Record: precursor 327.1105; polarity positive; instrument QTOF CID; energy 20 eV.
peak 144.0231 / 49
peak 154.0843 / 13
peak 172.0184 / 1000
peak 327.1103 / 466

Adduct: [M+H]+
Neutral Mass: 326.1024
Formula: C11H17F3N4O2S
Fragments: 172.0184 C5H6N3O2S+; 144.0231 C4H6N3OS+
Smiles: CC(C)CN(CC(F)(F)F)C(=O)CSc1n[nH]c(=O)n1C
